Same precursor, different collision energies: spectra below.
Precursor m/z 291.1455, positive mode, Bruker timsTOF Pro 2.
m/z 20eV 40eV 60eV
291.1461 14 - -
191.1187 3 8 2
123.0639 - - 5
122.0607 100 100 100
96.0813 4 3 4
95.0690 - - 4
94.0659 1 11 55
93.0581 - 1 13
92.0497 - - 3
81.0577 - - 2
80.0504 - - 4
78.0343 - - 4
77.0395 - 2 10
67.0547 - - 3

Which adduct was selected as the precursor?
[M+H]+
Dominant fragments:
122.0607 C7H8NO+; 94.0659 C6H8N+; 93.0581 C6H7N+; 77.0395 C6H5+
Deduce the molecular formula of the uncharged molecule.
C14H18N4O3
Give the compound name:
3,5-dimethyl-N-[(3S,4S)-4-(1H-pyrazol-4-yloxy)oxolan-3-yl]-1H-pyrrole-2-carboxamide
Give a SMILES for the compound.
Cc1cc(C)c(C(=O)NC2COCC2Oc2cn[nH]c2)[nH]1
